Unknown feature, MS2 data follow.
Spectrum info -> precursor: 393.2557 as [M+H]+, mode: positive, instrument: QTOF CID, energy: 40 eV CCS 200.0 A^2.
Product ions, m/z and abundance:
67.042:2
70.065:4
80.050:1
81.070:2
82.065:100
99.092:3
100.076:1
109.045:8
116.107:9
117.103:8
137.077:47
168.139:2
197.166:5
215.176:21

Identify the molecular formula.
C22H33FN2O3
Predicted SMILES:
CC(C)CCC(=O)NCC1(O)CCN(C(=O)CC(C)(C)c2ccc(F)cc2)C1
